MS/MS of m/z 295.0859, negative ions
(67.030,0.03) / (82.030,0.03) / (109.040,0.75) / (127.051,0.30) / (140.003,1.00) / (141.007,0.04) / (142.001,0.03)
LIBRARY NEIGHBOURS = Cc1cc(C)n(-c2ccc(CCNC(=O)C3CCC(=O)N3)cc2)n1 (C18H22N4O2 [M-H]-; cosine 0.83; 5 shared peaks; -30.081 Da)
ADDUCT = [M-H]-
FORMULA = C14H17ClN2O3
RDBE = 7
SMILES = N1C(=O)CCC1C(=O)NCCc1ccc(OC)cc1Cl
NAME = N-[2-(2-chloro-4-methoxyphenyl)ethyl]-5-oxopyrrolidine-2-carboxamide
INSTRUMENT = Bruker timsTOF Pro 2
COLLISION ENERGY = 40 eV
CCS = 168.5
